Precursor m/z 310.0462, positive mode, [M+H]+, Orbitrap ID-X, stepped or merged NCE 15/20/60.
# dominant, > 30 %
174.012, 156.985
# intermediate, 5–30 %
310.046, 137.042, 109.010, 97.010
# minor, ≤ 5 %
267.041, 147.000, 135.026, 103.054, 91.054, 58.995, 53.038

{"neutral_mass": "309.0390", "precursor_ion": "C15H14ClFNOS+", "formula": "C15H13ClFNOS", "groups": "amide, benzene ring, thiophene, aryl fluoride, aryl chloride", "smiles": "O=C(NCC1(c2cccs2)CC1)c1c(F)cccc1Cl"}
